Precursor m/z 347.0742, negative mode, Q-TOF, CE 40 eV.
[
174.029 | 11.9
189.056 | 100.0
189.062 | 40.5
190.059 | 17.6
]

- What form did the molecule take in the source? [M+HCOO]-
- What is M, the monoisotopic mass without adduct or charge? 302.0766
- Which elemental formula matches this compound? C14H13F3O4
- Write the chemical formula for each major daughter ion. 189.056 C11H9O3-
- How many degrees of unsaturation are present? 7
- Functional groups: alcohol, benzene ring, trifluoromethyl
- Tentative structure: CCc1cc(=O)oc2cc(OCC(O)C(F)(F)F)ccc12
